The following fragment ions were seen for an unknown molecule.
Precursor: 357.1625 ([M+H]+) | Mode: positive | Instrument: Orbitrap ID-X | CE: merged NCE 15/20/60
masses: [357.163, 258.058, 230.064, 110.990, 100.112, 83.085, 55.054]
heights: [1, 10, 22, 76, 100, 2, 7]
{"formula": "C20H24N2O2S", "smiles": "c1ccsc1C(=O)NC(Cc1ccccc1)C(=O)N1CC(C(C)C)C1"}
